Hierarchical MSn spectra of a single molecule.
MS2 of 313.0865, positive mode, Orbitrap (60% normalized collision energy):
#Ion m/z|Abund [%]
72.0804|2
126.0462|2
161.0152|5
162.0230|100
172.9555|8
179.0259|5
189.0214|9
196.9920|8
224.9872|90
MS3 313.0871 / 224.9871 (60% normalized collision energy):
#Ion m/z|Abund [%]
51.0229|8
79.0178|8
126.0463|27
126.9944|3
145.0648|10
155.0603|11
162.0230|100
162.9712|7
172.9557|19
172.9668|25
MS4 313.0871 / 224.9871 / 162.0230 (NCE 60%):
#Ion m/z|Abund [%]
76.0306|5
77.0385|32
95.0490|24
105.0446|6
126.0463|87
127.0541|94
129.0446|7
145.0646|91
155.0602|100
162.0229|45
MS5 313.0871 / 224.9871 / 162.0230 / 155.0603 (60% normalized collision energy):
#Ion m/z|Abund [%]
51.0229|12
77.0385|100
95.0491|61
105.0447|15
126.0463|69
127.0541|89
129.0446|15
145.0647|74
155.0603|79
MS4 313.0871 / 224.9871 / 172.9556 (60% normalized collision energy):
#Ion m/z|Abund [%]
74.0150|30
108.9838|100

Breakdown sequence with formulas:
C15H19Cl2N2O+, minus C4H12N2 gives C11H7Cl2O+, minus CClO gives C10H7Cl+
C15H19Cl2N2O+, minus C4H12N2 gives C11H7Cl2O+, minus C4H4 gives C7H3Cl2O+
1. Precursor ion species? [M+H]+
2. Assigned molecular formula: C15H18Cl2N2O
3. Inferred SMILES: CN(C)CCNCc1ccc(-c2cc(Cl)cc(Cl)c2)o1
